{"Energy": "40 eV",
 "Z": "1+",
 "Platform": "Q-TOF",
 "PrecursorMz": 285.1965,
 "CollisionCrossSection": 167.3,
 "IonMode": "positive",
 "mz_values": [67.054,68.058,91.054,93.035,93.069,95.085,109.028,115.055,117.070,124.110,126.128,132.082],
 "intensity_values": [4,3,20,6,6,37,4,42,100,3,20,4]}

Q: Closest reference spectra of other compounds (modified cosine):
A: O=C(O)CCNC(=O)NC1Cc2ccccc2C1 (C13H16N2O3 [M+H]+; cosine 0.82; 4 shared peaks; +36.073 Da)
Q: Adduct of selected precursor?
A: [M+H-H2O]+
Q: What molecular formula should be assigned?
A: C18H26N2O2
Q: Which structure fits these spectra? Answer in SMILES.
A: CN(CC1CCCCC1O)C(=O)NCC1Cc2ccccc21
